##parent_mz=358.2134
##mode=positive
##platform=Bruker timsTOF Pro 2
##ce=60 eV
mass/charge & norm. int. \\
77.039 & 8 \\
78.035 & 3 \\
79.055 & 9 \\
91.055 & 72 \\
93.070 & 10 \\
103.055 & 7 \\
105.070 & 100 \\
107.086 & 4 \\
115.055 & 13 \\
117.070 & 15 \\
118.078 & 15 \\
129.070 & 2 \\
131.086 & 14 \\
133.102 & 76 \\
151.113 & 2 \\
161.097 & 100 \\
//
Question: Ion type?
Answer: [M+H]+
Question: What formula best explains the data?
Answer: C20H27N3O3
Question: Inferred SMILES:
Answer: CCc1noc(C2(NC(=O)c3cccc(C(C)(C)C)c3)CCOCC2)n1
